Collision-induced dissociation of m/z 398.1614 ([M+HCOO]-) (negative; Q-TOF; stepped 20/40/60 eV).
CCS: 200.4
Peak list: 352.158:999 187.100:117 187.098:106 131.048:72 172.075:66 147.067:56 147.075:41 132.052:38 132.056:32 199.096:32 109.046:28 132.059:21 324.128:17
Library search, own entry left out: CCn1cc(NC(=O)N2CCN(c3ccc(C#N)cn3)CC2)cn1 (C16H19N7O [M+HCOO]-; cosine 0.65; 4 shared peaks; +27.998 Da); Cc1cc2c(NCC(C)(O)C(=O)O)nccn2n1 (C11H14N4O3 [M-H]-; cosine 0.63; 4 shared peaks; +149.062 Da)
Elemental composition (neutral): C19H20FN5O
What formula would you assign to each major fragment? 352.158 C19H19FN5O-; 187.098 C10H11N4-; 147.067 C7H7N4-
Which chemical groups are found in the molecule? amide; benzene ring; pyrrolidine; imidazole; aryl fluoride
2D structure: Cc1cn2nc(NC3CCN(C(=O)c4ccc(F)c(C)c4)C3)ccc2n1
